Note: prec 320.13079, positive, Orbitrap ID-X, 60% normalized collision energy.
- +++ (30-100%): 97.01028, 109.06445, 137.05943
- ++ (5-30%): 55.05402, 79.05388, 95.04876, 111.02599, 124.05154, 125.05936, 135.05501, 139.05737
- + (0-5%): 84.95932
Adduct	[M+H]+
Neutral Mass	319.1242
Fragments	137.05943 C8H9O2+, 109.06445 C7H9O+, 55.05402 C4H7+
Formula	C17H21NO3S
Smiles	COc1ccc(OCC(=O)NCC(C)(C)c2ccsc2)cc1
